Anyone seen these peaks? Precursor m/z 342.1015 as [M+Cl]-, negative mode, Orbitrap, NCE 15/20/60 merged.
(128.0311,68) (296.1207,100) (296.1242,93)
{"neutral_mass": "307.1321", "candidate_formulas": "C18H17N3O2 (+0.1 ppm), C9H19FN7O2P (-0.3 ppm), C15H21ClF3N (+2.1 ppm), C10H21N5O4S (+2.2 ppm); 16 CHNOPSFCl formulas within 5 ppm", "formula": "C18H17N3O2"}
